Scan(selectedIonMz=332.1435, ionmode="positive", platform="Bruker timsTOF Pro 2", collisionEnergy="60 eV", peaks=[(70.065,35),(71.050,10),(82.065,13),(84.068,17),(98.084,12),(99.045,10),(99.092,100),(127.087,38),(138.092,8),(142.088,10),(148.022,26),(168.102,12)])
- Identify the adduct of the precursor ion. [M+H]+
- m/z 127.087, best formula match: C6H11N2O+
- Which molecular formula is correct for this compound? C17H21N3O2S
- Which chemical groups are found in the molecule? amide; tertiary amine; benzene ring; piperazine; thiazole
- Structure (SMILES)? O=C(C1CCOC1)N1CCN(Cc2nc3ccccc3s2)CC1
- Identified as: 2-{[4-(oxolane-3-carbonyl)piperazin-1-yl]methyl}-1,3-benzothiazole
